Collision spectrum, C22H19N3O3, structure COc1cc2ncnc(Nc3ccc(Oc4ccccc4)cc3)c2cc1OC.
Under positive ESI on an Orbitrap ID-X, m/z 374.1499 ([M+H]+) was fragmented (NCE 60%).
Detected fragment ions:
170.0727 ... 6% = C12H10O+
221.0950 ... 10%
222.1028 ... 8% = C14H12N3+
225.1389 ... 10%
235.1106 ... 27%
236.0822 ... 29% = C14H10N3O+
237.0900 ... 26%
250.0976 ... 27% = C15H12N3O+
252.1133 ... 14% = C15H14N3O+
264.0770 ... 60% = C15H10N3O2+
265.0848 ... 82%
266.0926 ... 25% = C15H12N3O2+
280.1085 ... 95% = C16H14N3O2+
281.1163 ... 12%
300.1134 ... 7% = C19H14N3O+
312.1137 ... 6% = C20H14N3O+
328.1084 ... 19% = C20H14N3O2+
330.1238 ... 29% = C20H16N3O2+
358.1187 ... 100% = C21H16N3O3+
374.1503 ... 7% = C22H20N3O3+
